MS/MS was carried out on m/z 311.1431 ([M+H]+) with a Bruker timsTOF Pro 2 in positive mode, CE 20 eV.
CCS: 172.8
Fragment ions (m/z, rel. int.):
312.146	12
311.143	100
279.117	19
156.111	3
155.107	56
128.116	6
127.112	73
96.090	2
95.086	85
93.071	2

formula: C15H22N2O3S
smiles: C(=O)(Nc1nc2c(s1)COCC2)C1(CCOC)CCCC1
